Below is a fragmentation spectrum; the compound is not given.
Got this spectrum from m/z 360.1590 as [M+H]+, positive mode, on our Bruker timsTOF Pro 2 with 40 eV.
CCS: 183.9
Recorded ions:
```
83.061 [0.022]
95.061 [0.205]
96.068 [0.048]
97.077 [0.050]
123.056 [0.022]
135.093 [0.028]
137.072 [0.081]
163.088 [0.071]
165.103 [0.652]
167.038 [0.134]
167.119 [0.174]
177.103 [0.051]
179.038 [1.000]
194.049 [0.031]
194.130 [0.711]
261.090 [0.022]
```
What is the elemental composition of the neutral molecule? C18H22ClN5O
Propose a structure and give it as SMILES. Cn1ccnc1C1OCCCC1NCc1nc2ccc(Cl)cc2n1C
Which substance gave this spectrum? (2S,3S)-N-[(6-chloro-1-methyl-1H-1,3-benzodiazol-2-yl)methyl]-2-(1-methyl-1H-imidazol-2-yl)oxan-3-amine
